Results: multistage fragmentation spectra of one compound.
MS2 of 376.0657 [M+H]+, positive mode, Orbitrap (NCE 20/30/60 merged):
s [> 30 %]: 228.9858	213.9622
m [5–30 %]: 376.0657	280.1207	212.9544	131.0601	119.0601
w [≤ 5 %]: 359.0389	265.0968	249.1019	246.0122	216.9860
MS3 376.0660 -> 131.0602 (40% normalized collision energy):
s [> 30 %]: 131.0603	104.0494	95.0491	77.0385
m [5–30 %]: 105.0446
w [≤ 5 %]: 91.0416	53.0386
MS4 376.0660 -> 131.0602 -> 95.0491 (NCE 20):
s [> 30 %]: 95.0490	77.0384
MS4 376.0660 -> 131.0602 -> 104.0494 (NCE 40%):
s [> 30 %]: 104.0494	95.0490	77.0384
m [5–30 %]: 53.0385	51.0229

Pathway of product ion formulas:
C17H19BrN3O2+ -(C9H12BrNO2)-> C8H7N2+ -(CHN)-> C7H6N+
{"formula": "C17H18BrN3O2", "smiles": "Brc1cc(CNCc2nc3ccccc3[nH]2)c(OC)c(OC)c1"}
